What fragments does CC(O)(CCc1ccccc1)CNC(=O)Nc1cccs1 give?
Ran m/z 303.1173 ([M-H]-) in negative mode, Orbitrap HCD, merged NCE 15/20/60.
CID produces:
[41.9980|41, 98.0063|8, 204.1019|100, 303.1162|9]
